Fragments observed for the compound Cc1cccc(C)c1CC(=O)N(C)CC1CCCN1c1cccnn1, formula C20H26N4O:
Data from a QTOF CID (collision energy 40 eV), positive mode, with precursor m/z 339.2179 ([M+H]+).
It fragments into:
108.056 22 C5H6N3+
119.086 15 C9H11+
120.057 2 C6H6N3+
134.072 2 C7H8N3+
162.103 100 C9H12N3+
193.146 5 C10H17N4+
230.155 2 C15H20NO+
Collision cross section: 183.3
